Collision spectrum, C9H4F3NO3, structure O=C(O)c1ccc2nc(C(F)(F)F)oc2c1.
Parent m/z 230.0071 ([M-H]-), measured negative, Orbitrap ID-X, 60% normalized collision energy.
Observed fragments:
(41.0029,4%)|(41.9981,2%)|(63.0235,3%)|(65.0028,19%)|(68.9952,7%) <CF3->|(89.0266,3%) <C6H3N->|(91.0184,59%)|(108.9902,100%)|(186.0164,15%) <C8H3F3NO->
